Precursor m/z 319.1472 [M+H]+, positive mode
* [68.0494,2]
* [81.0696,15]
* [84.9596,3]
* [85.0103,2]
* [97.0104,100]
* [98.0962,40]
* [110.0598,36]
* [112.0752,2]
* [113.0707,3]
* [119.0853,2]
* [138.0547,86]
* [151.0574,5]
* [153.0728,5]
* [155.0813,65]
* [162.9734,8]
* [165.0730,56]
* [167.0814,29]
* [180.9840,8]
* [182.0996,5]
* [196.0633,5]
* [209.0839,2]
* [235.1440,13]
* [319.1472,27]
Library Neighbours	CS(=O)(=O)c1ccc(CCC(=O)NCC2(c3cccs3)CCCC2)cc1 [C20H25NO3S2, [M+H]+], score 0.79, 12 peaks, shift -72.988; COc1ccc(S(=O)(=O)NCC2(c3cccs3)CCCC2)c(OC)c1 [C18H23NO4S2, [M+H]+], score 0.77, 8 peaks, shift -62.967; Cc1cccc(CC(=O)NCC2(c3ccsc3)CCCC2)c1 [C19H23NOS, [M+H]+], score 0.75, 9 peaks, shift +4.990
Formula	C17H22N2O2S
Fragments	155.0813 C7H11N2O2+, 138.0547 C7H8NO2+, 97.0104 C5H5S+
Smiles	c1csc(C2(CNC(=O)Cc3c(C)noc3C)CCCC2)c1
Instrument	Orbitrap ID-X
Collision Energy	NCE 30%
